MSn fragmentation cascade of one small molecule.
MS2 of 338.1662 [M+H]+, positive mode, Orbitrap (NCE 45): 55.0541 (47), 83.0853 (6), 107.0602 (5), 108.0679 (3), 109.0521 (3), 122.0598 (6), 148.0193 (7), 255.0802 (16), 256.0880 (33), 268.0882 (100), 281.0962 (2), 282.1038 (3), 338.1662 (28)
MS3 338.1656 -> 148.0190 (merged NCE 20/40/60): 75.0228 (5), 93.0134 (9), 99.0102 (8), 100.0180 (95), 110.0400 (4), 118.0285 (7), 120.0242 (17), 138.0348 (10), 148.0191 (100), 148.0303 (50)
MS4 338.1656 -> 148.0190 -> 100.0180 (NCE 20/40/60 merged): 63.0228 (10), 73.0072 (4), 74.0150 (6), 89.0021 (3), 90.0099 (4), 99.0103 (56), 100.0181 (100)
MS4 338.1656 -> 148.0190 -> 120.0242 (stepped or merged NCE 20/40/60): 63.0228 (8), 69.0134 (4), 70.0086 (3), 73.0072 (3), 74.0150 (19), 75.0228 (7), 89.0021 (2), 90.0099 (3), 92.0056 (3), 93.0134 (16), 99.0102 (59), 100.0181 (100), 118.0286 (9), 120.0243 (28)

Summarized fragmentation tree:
C20H21FN3O+ -(C12H18N2)-> C8H3FNO+ -(CHFO)-> C7H2N+
C20H21FN3O+ -(C12H18N2)-> C8H3FNO+ -(CO)-> C7H3FN+
{"formula": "C20H20FN3O", "smiles": "CC1CCCCN1c1ccc(NC(=O)c2ccc(C#N)cc2F)cc1"}
